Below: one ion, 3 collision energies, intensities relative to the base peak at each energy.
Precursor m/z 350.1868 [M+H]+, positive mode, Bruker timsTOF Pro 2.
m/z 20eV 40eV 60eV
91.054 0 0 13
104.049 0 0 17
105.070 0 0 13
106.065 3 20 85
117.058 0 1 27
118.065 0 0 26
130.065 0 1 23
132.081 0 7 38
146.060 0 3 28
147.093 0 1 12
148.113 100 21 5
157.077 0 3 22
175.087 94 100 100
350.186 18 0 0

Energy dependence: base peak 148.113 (C10H14N+) at low CE -> 175.087 (C10H11N2O+) at high CE.
Can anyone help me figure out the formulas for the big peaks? 175.087 C10H11N2O+, 157.077 C10H9N2+, 148.113 C10H14N+, 147.093 C9H11N2+, 146.060 C9H8NO+, 132.081 C9H10N+, 130.065 C9H8N+, 118.065 C8H8N+. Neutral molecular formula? C21H23N3O2. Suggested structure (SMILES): CC1CCc2ccccc2N1C(=O)CNc1ccc2c(c1)C(=O)NCC2.
